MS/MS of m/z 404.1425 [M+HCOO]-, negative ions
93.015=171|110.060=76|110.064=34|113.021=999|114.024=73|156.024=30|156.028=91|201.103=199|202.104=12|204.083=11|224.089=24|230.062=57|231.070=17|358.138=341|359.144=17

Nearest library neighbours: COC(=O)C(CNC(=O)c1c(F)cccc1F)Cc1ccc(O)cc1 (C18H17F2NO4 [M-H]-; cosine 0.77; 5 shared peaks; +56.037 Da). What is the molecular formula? C19H19F2N3O2. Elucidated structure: c1cc(C(=O)N2CCC(C(=O)NCc3cccnc3)CC2)c(F)cc1F. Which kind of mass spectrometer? Bruker timsTOF Pro 2. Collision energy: 40 eV. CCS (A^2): 196.9.
